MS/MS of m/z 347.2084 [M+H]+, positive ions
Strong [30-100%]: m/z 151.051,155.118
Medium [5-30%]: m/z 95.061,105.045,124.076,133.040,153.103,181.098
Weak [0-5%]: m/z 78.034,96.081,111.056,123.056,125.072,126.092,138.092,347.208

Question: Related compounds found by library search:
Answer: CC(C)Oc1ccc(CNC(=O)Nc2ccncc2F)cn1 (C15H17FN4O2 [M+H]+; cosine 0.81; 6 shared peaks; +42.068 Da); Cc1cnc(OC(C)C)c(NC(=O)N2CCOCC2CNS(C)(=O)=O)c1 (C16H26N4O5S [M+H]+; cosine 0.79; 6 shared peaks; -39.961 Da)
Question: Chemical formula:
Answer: C18H26N4O3
Question: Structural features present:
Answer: lactam; urea; pyridine; piperidine
Question: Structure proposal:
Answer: Cc1cnc(OC(C)C)c(NC(=O)N2CCCC3C(=O)N(C)CC32)c1
Question: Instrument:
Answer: Bruker timsTOF Pro 2
Question: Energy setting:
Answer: 20/40/60 eV combined
Question: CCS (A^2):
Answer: 192.3
